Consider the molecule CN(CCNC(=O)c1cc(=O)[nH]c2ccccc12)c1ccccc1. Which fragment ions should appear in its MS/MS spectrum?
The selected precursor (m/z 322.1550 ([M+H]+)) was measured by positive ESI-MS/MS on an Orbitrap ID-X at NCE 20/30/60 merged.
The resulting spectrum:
MAJOR [above 30% of base peak]: 116.049 / 215.082
MODERATE [5-30%]: 144.044 / 171.055 / 172.039 / 322.155
MINOR [below 5%]: 108.081
